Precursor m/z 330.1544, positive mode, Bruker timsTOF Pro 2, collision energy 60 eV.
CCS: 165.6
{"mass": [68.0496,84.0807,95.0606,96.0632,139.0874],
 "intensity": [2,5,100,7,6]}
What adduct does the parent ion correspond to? [M+H]+. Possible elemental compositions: C10H20N9O2P (-1.9 ppm), C14H18F3N5O (+2.4 ppm), C12H24FNO8 (-4.5 ppm); 39 CHNOPSFCl formulas within 10 ppm. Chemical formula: C14H18F3N5O. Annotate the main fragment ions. 139.0874 C7H11N2O+; 95.0606 C5H7N2+; 84.0807 C5H10N+. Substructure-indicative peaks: 84.0807 = tetrahydropyridinium (piperidine type). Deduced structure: Cn1nccc1CN1CCCCC1c1nnc(CC(F)(F)F)o1.
